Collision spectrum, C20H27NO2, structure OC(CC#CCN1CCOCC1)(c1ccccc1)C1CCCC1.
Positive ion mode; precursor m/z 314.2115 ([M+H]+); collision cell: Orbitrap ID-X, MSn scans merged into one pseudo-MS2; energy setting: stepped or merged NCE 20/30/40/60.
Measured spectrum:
296.2010 | 100.0% (C20H26NO+)
100.0756 | 60.9% (C5H10NO+)
129.0698 | 37.6% (C10H9+)
314.2098 | 27.9% (C20H28NO2+)
91.0541 | 27.5% (C7H7+)
128.0619 | 26.5% (C10H8+)
56.0494 | 19.7% (C3H6N+)
165.0699 | 12.5% (C13H9+)
157.1011 | 9.7% (C12H13+)
207.1239 | 9.3%
115.0541 | 9.0% (C9H7+)
70.0650 | 8.0% (C4H8N+)
107.0488 | 6.4% (C7H7O+)
65.0385 | 6.2% (C5H5+)
167.0855 | 6.2% (C13H11+)
79.0540 | 6.0% (C6H7+)
